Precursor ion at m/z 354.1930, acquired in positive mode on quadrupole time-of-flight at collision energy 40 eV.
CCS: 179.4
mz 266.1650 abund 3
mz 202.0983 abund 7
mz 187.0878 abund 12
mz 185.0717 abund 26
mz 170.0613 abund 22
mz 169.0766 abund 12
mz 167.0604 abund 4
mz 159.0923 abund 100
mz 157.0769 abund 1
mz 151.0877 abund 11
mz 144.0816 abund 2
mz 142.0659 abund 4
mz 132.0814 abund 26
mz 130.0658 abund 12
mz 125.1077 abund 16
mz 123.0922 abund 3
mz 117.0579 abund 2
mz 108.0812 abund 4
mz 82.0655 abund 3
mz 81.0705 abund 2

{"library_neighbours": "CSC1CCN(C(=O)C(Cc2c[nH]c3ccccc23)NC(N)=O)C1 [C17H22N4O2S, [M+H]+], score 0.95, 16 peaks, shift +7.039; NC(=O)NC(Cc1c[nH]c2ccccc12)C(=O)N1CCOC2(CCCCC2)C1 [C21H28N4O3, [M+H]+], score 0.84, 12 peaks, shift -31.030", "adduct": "[M+H]+", "candidate_formulas": "C19H23N5O2 (+1.6 ppm), C12H28FN7S2 (+7.2 ppm), C16H27N5O2S (-8.0 ppm); 35 CHNOPSFCl formulas within 10 ppm", "formula": "C19H23N5O2", "fragments": "185.0717 C11H9N2O+, 159.0923 C10H11N2+, 132.0814 C9H10N+", "smiles": "N#CCC1CCN(C(=O)C(Cc2c[nH]c3ccccc23)NC(N)=O)CC1"}
